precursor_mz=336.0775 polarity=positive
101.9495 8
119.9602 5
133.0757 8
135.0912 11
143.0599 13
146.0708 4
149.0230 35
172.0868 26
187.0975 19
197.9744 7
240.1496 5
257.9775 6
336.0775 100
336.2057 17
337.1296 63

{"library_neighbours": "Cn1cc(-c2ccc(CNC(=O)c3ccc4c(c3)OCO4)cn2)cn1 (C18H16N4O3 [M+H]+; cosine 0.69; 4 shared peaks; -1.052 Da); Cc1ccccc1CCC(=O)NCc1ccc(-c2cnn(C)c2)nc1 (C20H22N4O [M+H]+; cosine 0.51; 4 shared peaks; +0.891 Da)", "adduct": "[M+Na]+", "formula": "C16H15N3O2S", "smiles": "CCN(C(=O)c1cnc2scc(C)n2c1=O)c1ccccc1", "instrument": "Orbitrap ID-X", "collision_energy": "merged NCE 20/45/60"}
